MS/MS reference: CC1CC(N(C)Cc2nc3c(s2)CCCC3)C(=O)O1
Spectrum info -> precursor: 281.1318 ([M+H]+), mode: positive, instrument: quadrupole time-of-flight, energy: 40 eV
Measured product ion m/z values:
(152.0534, 100)|(111.0267, 8)|(154.0498, 5)|(119.0732, 3)|(118.0655, 3)|(100.0395, 3)|(94.0661, 2)|(91.0547, 2)
